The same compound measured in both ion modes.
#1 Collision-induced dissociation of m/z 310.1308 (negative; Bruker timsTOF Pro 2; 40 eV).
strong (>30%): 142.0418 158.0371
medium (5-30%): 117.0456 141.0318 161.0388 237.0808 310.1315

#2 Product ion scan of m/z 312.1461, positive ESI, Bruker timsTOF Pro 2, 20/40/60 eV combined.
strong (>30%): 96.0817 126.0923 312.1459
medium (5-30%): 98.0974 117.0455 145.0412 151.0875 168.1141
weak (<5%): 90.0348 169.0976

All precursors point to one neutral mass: 311.1381 from 310.1308 as [M-H]-; 311.1388 from 312.1461 as [M+H]+.
What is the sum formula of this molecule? C16H17N5O2
Main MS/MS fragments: from the [M-H]- precursor, 117.0456 C7H5N2-
Molecular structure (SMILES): N12CCCC1COC(c1noc(-c3ccc4[nH]cnc4c3)n1)C2
